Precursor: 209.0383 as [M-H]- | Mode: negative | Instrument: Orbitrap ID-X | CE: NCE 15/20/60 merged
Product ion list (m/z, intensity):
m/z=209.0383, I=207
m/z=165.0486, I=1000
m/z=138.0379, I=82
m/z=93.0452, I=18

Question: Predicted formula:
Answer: C9H10N2O2S
Question: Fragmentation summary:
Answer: 165.0486 C8H9N2S-
Question: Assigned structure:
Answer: CCc1nc2sc(C)cn2c1C(=O)O
